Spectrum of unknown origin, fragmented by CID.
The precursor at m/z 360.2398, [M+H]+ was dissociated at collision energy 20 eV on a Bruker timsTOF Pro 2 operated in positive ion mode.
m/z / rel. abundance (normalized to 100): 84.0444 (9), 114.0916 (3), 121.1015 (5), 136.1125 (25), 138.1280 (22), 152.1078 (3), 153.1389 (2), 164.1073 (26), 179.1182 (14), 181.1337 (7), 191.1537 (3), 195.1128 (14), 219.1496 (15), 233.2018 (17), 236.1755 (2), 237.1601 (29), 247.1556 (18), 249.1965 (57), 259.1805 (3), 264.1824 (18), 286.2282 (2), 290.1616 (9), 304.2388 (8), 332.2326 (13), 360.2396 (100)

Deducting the [M+H]+ adduct from the precursor gives 360.2398 - 1.0073 = 359.2325 Da.
19 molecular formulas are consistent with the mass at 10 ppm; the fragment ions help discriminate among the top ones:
C19H29N5O2 +1.1 ppm, 99%
C16H30FN5O3 -2.1 ppm, 76%
C14H30ClN9 +3.5 ppm, 83%
Peak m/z 152.1078 is consistent with C9H14NO+, a subformula of C19H29N5O2 but not of C14H30ClN9.
On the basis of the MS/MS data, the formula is C19H29N5O2 (+1.1 ppm; 8 rings and double bonds).
Main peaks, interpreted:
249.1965 C15H25N2O+, loss of C4H5N3O
237.1601 C13H21N2O2+, loss of C6H9N3
164.1073 C10H14NO+, loss of C9H16N4O
138.1280 C9H16N+, loss of C10H14N4O2
136.1125 C9H14N+, loss of C10H16N4O2
Cleaved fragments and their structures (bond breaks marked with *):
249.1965 *N1CCC2(CCCC2NC(=O)CC2CC2C)CC1
164.1073 *C(=O)N1CCC2(CCCC2*)CC1
138.1280 *C1CCCC12CCN(*)CC2
136.1125 *C1CCCC12CCN(*)CC2
Structure: Cc1n[nH]nc1C(=O)N1CCC2(CCCC2NC(=O)CC2CC2C)CC1 (C19H29N5O2).
